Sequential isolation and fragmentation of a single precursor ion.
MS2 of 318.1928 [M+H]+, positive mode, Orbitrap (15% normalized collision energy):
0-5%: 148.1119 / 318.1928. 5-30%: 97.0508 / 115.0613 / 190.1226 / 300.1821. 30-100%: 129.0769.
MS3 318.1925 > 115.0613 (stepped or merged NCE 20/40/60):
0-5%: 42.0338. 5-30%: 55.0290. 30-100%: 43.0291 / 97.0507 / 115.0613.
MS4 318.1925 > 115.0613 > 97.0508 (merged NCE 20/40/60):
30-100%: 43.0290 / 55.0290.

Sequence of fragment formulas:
C16H24N5O2+ -(C13H17NO)-> C3H7N4O+ -(H2O)-> C3H5N4+
1. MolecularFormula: C16H23N5O2
2. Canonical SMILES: COCc1nc(NC(=O)CC2(n3cccc3)CCCCC2)n[nH]1
